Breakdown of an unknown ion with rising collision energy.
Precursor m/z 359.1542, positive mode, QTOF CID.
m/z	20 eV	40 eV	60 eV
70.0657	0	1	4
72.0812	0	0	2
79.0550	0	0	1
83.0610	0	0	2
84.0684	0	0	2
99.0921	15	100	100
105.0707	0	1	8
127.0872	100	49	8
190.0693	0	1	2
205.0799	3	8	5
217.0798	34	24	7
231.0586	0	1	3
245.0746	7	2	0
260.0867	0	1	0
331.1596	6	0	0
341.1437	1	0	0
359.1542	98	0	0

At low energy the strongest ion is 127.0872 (C6H11N2O+), but at high energy 99.0921 (C5H11N2+) outgrows it.
1. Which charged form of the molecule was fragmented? [M+H]+
2. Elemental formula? C18H22N4O2S
3. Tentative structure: CN1CCN(CC(=O)Nc2ncc(Cc3cccc(C)c3)s2)CC1=O
4. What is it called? 2-(4-methyl-3-oxopiperazin-1-yl)-N-{5-[(3-methylphenyl)methyl]-1,3-thiazol-2-yl}acetamide
